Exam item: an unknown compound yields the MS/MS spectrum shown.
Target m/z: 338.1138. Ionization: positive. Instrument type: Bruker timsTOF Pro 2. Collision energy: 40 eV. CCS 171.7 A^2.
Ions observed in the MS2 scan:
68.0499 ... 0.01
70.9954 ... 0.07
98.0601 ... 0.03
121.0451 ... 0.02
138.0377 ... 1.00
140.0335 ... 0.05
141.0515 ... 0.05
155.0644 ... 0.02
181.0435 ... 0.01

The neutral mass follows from [M+H]+ as 338.1138 - 1.0073 = 337.1065 Da.
Formula: C16H17F2N3OS, +1.4 ppm, RDBE 9 (one of 72 candidates at 10 ppm).
Sub-formulas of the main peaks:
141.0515 C8H7F2+, loss of C8H11N3OS
138.0377 C7H8NS+, loss of C9H10F2N2O
ID: O=C(NCCc1cc(F)ccc1F)NCc1csc(C2CC2)n1  FORMULA: C16H17F2N3OS
